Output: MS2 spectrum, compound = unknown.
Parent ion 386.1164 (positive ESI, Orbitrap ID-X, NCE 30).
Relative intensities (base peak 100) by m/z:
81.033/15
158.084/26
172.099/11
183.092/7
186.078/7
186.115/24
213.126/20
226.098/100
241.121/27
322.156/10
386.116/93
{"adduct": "[M+H]+", "formula": "C19H19N3O4S", "smiles": "Cn1nc(-c2ccccc2)cc1C(=O)N1CC(S(=O)(=O)Cc2ccco2)C1"}
